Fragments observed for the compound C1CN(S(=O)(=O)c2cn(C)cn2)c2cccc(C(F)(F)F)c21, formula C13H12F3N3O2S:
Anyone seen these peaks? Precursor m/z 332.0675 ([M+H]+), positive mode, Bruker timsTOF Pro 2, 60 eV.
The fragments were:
117.058	112
118.065	63	C8H8N+
166.047	722
186.053	999	C9H7F3N+
